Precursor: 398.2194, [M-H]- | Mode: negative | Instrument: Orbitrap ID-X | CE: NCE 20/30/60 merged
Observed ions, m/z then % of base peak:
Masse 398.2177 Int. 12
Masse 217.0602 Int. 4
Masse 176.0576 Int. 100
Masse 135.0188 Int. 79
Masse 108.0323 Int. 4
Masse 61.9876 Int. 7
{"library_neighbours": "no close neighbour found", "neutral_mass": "399.2270", "candidate_formulas": "C21H29N5O3 (-0.9 ppm), C20H37Cl2F2N (-1.1 ppm), C18H30FN5O4 (-3.8 ppm), C14H34FN7OS2 (+4.1 ppm); 25 CHNOPSFCl formulas within 5 ppm", "formula": "C21H29N5O3", "groups": "amide, pyridine, pyrazole", "smiles": "Cc1nn(C)c(C)c1CCCN(C)C(=O)COc1ccc(NC(=O)C2CC2)cn1", "name": "N-[6-({METHYL[3-(1,3,5-TRIMETHYL-1H-PYRAZOL-4-YL)PROPYL]CARBAMOYL}METHOXY)PYRIDIN-3-YL]CYCLOPROPANECARBOXAMIDE"}
